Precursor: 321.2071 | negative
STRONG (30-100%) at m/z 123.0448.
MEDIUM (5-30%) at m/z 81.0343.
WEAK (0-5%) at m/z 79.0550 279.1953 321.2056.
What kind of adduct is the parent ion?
[M-H]-
What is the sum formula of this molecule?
C19H30O4
Label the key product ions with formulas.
123.0448 C7H7O2-, 81.0343 C5H5O-
Ontology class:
Fatty Acyls / Fatty alcohols
Name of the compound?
1-(3,5-dihydroxyphenyl)-12-hydroxytridecan-2-one
What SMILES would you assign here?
CC(O)CCCCCCCCCC(=O)Cc1cc(O)cc(O)c1
MS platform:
Orbitrap ID-X
Energy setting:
45% (normalized)
